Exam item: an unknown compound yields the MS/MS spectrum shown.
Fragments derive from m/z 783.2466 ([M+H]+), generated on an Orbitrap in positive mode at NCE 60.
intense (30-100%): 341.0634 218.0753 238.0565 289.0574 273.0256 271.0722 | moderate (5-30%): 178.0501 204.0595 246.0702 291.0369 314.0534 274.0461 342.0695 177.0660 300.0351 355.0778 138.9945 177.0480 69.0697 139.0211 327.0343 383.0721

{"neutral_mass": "782.2402", "precursor_ion": "C39H40ClN8O6S+", "fragments": "355.0778 C18H16ClN4S+, 246.0702 C12H12N3OS+, 218.0753 C11H12N3S+, 204.0595 C10H10N3S+, 177.0660 C9H9N2O2+", "formula": "C39H39ClN8O6S", "rdbe": "24", "groups": "amide, imide, benzene ring, thiophene, aryl chloride", "smiles": "c1(CNC(=O)CCCCCNC(=O)CC2N=C(c3ccc(Cl)cc3)c3c(sc(C)c3C)-n3c(C)nnc32)cccc2c1C(=O)N(C1CCC(=O)NC1=O)C2=O", "name": "PROTAC BET Degrader-10"}
